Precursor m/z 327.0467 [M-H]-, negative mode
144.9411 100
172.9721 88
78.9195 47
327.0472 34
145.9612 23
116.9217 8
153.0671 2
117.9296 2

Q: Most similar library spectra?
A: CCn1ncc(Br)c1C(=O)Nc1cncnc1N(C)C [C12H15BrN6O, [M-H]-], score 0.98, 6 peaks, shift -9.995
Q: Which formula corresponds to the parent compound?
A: C12H17BrN4O2
Q: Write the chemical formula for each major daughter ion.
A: 172.9721 C5H6BrN2-; 144.9411 C3H2BrN2-; 78.9195 Br-
Q: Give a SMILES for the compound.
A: N1(C)CC(NC(=O)c2c(Br)cnn2CC)CCC1=O
Q: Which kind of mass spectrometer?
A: Bruker timsTOF Pro 2
Q: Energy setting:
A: stepped 20/40/60 eV
Q: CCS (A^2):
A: 167.6
